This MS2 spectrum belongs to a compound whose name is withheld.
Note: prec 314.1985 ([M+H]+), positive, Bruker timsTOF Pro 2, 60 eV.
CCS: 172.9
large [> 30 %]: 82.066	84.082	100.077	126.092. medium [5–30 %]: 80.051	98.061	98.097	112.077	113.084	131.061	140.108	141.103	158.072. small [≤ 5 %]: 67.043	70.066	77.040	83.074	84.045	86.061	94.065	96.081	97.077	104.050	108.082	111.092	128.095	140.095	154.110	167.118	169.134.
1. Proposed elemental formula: C17H23N5O
2. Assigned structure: c1ccc(-n2ncnc2CN2CCC(N3CCOCC3)C2)cc1
